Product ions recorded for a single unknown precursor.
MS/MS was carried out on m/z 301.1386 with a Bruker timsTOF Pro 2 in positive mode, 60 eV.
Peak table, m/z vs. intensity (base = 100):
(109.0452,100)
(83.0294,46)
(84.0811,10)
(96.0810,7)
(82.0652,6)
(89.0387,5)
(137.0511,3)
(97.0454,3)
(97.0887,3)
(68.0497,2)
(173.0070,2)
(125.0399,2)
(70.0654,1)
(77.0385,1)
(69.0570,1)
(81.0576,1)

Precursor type [M+H]+; M(neutral) = 301.1386 - 1.0073 = 300.1313 Da.
Formula: C14H21FN2O2S, +1.8 ppm, RDBE 5 (one of 36 candidates at 10 ppm).
Peak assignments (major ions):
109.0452 C7H6F+, loss of C7H16N2O2S; fluorobenzyl
96.0810 C6H10N+, loss of C8H12FNO2S
89.0387 C7H5+, loss of C7H17FN2O2S
84.0811 C5H10N+, loss of C9H12FNO2S; tetrahydropyridinium (piperidine type)
82.0652 C5H8N+, loss of C9H14FNO2S
The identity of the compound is CNCC1CCN(S(=O)(=O)c2cc(C)ccc2F)CC1, formula C14H21FN2O2S.
